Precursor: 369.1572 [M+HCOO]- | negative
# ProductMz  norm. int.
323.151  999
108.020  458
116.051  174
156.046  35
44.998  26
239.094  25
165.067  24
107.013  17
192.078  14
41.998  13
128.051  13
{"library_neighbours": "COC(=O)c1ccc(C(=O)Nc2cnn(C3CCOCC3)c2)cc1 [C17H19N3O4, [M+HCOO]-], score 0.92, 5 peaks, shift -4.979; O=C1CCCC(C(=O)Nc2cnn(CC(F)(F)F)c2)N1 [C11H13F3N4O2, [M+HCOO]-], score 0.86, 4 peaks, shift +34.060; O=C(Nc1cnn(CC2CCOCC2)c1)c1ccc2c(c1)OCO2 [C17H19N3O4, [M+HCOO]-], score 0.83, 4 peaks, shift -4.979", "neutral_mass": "324.1586", "formula": "C18H20N4O2", "precursor_ion": "C19H21N4O4-", "fragments": "323.151 C18H19N4O2-, 156.046 C10H6NO-, 116.051 C8H6N-, 108.020 C4H2N3O-", "smiles": "n1(C2CCOCC2)cc(NC(=O)Cn2ccc3ccccc32)cn1", "instrument": "Orbitrap ID-X, MSn scans merged into one pseudo-MS2", "collision_energy": "stepped or merged NCE 15/20/40/60"}
